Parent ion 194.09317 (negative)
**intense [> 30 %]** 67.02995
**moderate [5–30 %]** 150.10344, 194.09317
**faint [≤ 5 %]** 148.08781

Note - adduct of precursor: [M-H]-
Which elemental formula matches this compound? C9H13N3O2
Which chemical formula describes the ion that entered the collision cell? C9H12N3O2-
Assign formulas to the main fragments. 150.10344 C8H12N3-; 148.08781 C8H10N3-; 67.02995 C3H3N2-
Which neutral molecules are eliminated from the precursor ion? CO2 (carbon dioxide) to 150.10344, CH2O2 (formic acid (or H2O + CO)) to 148.08781
What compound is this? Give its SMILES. O=C(O)c1ccn(C2CCCNC2)n1
MS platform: Orbitrap ID-X
Energy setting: 15% (normalized)
